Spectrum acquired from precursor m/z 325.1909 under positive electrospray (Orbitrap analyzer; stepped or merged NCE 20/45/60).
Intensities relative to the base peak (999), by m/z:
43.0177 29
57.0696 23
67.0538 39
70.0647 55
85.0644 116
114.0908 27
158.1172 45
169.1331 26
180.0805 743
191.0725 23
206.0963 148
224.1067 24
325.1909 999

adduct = [M+H]+
formula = C20H24N2O2
smiles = c12ccccc1n(CC(O)CNCC1CCCO1)c1ccccc21
name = 1-(9H-carbazol-9-yl)-3-[(tetrahydro-2-furanylmethyl)amino]-2-propanol
